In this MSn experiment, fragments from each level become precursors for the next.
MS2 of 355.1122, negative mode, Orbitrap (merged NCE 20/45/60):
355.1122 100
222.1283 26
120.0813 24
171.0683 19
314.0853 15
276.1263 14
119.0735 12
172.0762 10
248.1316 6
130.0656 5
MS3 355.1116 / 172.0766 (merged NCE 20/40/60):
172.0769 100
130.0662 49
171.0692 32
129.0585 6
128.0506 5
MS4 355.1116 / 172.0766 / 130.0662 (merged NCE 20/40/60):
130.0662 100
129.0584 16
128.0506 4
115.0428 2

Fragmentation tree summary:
C19H19N2O3S-, minus C8H9NO2S gives C11H10NO-, minus C2H2O gives C9H8N-
Precursor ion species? [M-H]-
Composition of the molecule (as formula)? C19H20N2O3S
SMILES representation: Cc1cc(C)cc(NS(=O)(=O)c2ccc(-c3c(C)noc3C)cc2)c1
Which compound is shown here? 4-(3,5-DIMETHYL-1,2-OXAZOL-4-YL)-N-(3,5-DIMETHYLPHENYL)BENZENE-1-SULFONAMIDE
